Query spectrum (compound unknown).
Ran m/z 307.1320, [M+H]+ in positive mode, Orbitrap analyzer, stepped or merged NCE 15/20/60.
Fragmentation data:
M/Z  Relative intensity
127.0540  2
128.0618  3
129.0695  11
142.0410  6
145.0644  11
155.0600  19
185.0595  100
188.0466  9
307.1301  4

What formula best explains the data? C20H18O3. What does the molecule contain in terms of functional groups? ester, methoxy, benzene ring. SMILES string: COc1cc2ccccc2cc1C(=O)Oc1ccc(C)c(C)c1.
